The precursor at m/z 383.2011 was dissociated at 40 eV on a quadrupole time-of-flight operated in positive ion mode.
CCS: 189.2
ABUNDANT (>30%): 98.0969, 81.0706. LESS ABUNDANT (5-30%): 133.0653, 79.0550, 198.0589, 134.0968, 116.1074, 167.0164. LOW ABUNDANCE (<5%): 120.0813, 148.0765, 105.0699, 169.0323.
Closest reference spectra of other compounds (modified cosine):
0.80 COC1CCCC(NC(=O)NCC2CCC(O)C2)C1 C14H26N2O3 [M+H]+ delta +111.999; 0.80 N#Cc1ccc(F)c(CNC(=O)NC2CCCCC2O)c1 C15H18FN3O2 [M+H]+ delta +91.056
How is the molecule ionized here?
[M+H]+
Elemental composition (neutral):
C19H30N2O4S
Key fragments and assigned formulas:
198.0589 C9H12NO2S+; 133.0653 C9H9O+; 98.0969 C6H12N+; 81.0706 C6H9+; 79.0550 C6H7+
Calc. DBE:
6
What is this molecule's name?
N-[2,2-dimethyl-3-(propan-2-yloxy)cyclobutyl]-3-[4-(methylsulfamoyl)phenyl]propanamide
Elucidated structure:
CNS(=O)(=O)c1ccc(CCC(=O)NC2CC(OC(C)C)C2(C)C)cc1
